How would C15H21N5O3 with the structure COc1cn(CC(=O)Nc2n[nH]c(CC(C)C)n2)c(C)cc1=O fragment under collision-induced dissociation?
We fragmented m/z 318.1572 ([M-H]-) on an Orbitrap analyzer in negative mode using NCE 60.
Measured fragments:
- 30-100%: 123.032; 136.038 [C5H4N4O-]; 139.098 [C6H11N4-]; 165.077 [C7H9N4O-]
- 5-30%: 41.998 [CNO-]; 96.043 [C3H4N4-]; 122.023 [C4H2N4O-]; 138.055 [C7H8NO2-]; 138.090 [C6H10N4-]; 163.027; 178.050 [C9H8NO3-]; 179.093 [C8H11N4O-]; 245.127
- 0-5%: 97.051 [C3H5N4-]; 149.082 [C7H9N4-]; 151.098 [C7H11N4-]
